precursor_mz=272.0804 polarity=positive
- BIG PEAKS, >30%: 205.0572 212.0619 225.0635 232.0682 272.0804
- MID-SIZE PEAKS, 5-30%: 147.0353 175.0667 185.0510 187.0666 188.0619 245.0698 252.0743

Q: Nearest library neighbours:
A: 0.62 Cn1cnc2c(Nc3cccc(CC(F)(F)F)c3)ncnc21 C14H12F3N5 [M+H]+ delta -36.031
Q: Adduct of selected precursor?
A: [M+H]+
Q: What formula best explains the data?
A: C12H9F4N3
Q: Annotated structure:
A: Fc1ccc2ncnc(NC3CC3C(F)(F)F)c2c1
Q: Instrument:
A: Orbitrap ID-X, MSn scans merged into one pseudo-MS2
Q: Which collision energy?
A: stepped or merged NCE 20/40/45/60
